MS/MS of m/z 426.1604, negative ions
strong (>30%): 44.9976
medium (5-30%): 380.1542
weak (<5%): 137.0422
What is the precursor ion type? [M+HCOO]-
Top-ranked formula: C20H23N5OS
Looking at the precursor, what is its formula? C21H24N5O3S-
Which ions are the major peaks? 380.1542 C20H22N5OS-
Neutral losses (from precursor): CH2O2 (formic acid from the adduct) to 380.1542
Compute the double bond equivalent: 12
Substance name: N-(1-{[1,2,4]TRIAZOLO[4,3-A]PYRIDIN-3-YL}PIPERIDIN-4-YL)-4,5,6,7-TETRAHYDRO-1-BENZOTHIOPHENE-2-CARBOXAMIDE
Identify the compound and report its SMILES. O=C(NC1CCN(c2nnc3ccccn23)CC1)c1cc2c(s1)CCCC2
Instrument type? Orbitrap ID-X
Which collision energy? NCE 15/20/60 merged
